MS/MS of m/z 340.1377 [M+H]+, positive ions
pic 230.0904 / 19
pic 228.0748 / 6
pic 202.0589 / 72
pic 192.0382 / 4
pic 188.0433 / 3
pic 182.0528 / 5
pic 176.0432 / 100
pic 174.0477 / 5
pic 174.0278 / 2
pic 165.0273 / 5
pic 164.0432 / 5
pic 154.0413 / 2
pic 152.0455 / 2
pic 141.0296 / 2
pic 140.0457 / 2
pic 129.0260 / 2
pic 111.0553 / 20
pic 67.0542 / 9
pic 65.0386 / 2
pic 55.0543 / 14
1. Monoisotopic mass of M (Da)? 339.1307
2. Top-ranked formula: C15H16F3N5O
3. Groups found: piperidine, pyrimidine, trifluoromethyl
4. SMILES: C1CC(Oc2ncc(C)cn2)CCN1c1nccc(C(F)(F)F)n1
5. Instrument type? Orbitrap ID-X
6. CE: NCE 60%
